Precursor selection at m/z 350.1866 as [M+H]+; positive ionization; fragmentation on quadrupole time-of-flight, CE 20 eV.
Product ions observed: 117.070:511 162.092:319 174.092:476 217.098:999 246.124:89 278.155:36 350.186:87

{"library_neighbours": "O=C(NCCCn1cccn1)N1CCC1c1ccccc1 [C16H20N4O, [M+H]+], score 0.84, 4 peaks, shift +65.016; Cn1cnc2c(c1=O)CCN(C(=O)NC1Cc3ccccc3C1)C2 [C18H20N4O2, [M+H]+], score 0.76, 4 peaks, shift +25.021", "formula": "C21H23N3O2", "fragments": "246.124 C13H16N3O2+, 217.098 C12H13N2O2+, 174.092 C11H12NO+, 162.092 C10H12NO+, 117.070 C9H9+", "groups": "lactam, urea, benzene ring", "smiles": "O=C1CCCN1c1ccc(CNC(=O)N2CCC2c2ccccc2)cc1"}
